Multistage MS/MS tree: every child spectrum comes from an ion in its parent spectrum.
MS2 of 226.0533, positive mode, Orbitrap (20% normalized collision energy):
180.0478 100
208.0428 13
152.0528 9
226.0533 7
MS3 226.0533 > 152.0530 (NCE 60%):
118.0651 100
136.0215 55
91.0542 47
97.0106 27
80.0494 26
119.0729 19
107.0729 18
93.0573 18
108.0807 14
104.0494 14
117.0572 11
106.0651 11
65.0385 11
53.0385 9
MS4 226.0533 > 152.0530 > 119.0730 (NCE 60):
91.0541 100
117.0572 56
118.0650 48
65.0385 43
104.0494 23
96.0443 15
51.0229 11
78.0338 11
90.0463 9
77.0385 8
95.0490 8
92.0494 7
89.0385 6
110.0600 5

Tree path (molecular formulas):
C10H12NO3S+ -(C2H2O3)-> C8H10NS+ -(HS)-> C8H9N+
adduct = [M+H]+
formula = C10H11NO3S
smiles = C1(=O)CCCc2sccc2N1CC(=O)O
name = 2-{5-oxo-4H,5H,6H,7H,8H-thieno[3,2-b]azepin-4-yl}acetic acid
